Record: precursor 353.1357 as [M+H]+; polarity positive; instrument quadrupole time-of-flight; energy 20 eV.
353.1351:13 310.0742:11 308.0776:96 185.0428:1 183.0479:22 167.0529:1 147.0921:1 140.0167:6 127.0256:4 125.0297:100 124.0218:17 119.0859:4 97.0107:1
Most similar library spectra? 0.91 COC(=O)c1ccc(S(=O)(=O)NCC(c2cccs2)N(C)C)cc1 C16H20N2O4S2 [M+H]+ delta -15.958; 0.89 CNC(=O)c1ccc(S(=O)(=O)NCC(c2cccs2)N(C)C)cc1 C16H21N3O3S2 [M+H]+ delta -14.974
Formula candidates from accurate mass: C17H24N2O2S2 (+1.4 ppm), C11H24ClF3N4OS (-7.7 ppm), C14H25ClF4OS (+9.5 ppm); 86 CHNOPSFCl formulas within 10 ppm
Q: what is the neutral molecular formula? C17H24N2O2S2
Annotate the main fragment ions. 308.0776 C15H18NO2S2+; 183.0479 C9H11O2S+; 140.0167 C6H6NOS+; 125.0297 C6H7NS+; 124.0218 C6H6NS+
What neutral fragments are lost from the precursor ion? C2H7N (dimethylamine or ethylamine) to 308.0776
Top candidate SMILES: c1cc(C(C)C)ccc1S(=O)(=O)NCC(c1cccs1)N(C)C
What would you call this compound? N-[2-(dimethylamino)-2-(thiophen-2-yl)ethyl]-4-(propan-2-yl)benzene-1-sulfonamide
